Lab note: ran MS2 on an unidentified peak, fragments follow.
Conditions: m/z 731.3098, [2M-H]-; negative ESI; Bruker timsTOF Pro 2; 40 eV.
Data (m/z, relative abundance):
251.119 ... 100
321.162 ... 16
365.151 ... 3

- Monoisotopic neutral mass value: 366.1580
- Precursor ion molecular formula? C42H43N4O8-
- Fragment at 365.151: C21H21N2O4-
- Which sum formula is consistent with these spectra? C21H22N2O4
- Total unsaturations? 12
- Substructures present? carboxylic acid; amide; benzene ring
- Proposed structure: CC(C)(C(=O)O)C(=O)Nc1ccc(CC(=O)N2CCc3ccccc32)cc1
